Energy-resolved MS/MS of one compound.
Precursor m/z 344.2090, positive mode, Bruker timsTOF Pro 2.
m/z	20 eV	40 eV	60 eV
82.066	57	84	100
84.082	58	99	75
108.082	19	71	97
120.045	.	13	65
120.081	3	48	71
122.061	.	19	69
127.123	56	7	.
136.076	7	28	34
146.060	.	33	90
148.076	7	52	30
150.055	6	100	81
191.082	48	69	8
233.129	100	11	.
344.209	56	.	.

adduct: [M+H]+
formula: C18H25N5O2
smiles: c1cccc(NC(=O)c2nnn(C3CCNCC3)c2C)c1OCCC
